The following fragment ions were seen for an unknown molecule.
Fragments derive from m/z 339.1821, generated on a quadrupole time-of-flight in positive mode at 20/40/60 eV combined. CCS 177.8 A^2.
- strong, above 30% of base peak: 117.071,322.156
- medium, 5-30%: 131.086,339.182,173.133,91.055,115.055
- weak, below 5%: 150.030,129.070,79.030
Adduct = [M+H]+
Fragments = 322.156 C19H20N3O2+, 131.086 C10H11+, 117.071 C9H9+
Formula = C19H22N4O2
Rdbe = 11
Smiles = CC(C)C1CC(CNC(=O)c2nccnc2C(N)=O)c2ccccc21
